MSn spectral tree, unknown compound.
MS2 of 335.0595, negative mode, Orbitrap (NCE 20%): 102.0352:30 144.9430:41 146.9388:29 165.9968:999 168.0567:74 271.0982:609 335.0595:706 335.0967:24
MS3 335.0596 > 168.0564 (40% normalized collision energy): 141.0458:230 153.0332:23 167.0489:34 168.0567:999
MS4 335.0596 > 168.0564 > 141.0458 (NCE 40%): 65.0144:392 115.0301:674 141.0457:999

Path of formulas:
C17H11N4O2S- -(C7H5NO2S)-> C10H6N3- -(CHN)-> C9H5N2-
adduct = [M-H]-
formula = C17H12N4O2S
class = Benzenoids > Benzene and substituted derivatives > Sulfanilides
smiles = C(#N)c1cccc(S(=O)(=O)Nc2ccc(C)c3c(C#N)c[nH]c23)c1
